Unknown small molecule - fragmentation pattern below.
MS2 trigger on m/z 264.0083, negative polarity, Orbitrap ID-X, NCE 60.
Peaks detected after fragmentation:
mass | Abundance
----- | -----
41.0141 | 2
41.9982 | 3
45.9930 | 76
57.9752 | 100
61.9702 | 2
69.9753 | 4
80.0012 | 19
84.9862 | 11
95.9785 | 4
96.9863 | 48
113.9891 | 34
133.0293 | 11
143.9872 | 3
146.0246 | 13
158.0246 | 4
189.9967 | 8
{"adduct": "[M-H]-", "formula": "C10H7N3O4S", "smiles": "c1(C(=O)Nc2ncc([N+](=O)[O-])s2)ccccc1O", "name": "Tizoxanide"}
